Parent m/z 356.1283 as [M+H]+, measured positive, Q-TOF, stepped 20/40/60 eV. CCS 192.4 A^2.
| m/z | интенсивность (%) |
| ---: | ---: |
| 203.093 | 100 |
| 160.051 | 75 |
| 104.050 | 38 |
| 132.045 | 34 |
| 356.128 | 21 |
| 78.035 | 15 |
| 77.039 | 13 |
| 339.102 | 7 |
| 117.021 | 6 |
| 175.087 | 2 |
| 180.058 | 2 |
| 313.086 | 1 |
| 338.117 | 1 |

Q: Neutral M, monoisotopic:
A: 355.1200
Q: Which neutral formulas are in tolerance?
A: C23H17NO3 (+0.5 ppm), C10H22ClF4N5S (-2.9 ppm), C18H18ClN5O (+2.9 ppm), C9H21ClF3N5O4 (-6.7 ppm), C14H24F2NO3PS (+7.8 ppm); 81 CHNOPSFCl formulas within 10 ppm
Q: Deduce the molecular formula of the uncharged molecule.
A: C18H18ClN5O
Q: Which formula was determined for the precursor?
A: C18H19ClN5O+
Q: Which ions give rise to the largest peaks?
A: 339.102 C18H16ClN4O+; 203.093 C10H11N4O+; 160.051 C8H6N3O+; 132.045 C8H6NO+; 104.050 C7H6N+; 77.039 C6H5+
Q: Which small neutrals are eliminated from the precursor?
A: H3N (ammonia) to 339.102
Q: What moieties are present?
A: amide, secondary amine, benzene ring, piperazine, aryl chloride
Q: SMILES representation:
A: Cn1nnc2ccc(C(=O)N3CCNCC3c3cccc(Cl)c3)cc21
